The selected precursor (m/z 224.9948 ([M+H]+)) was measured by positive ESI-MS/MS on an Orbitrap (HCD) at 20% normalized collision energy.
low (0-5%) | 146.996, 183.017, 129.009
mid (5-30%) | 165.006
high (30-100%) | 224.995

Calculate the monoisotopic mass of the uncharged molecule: 223.9876
State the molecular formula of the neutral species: C10H5ClO4
Note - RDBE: 8
Assigned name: 7-chloro-4-oxo-4H-chromene-2-carboxylic acid
What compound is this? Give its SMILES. O=C(O)c1cc(=O)c2ccc(Cl)cc2o1
